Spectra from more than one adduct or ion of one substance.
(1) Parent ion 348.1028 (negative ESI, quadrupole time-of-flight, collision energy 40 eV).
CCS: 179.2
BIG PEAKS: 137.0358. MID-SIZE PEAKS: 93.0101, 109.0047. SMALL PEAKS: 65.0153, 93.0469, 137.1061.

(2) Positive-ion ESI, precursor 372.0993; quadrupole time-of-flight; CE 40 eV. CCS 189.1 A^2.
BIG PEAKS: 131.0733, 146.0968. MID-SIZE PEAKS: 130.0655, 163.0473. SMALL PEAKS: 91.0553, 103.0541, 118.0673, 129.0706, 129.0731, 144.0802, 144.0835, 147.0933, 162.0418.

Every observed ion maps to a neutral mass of 349.1101 from 348.1028 as [M-H]-; 349.1101 from 372.0993 as [M+Na]+.
What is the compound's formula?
C16H19N3O4S
Interpreted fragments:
from the [M+Na]+ precursor, 163.0473 C6H8N2NaO2+; 146.0968 C10H12N+; 131.0733 C9H9N+; 130.0655 C9H8N+
Give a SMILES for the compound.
CCOC(=O)c1cn[nH]c1S(=O)(=O)N1CCCc2cc(C)ccc21
